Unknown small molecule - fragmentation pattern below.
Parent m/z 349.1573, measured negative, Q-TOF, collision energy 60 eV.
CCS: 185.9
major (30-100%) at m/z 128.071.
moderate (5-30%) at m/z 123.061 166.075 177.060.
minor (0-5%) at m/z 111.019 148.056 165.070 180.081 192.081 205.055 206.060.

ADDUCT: [M-H]-
FORMULA: C18H23FN2O4
SMILES: Cc1cc(C(=O)N(C)CC(=O)N2CCC(C(=O)O)CC2)cc(C)c1F
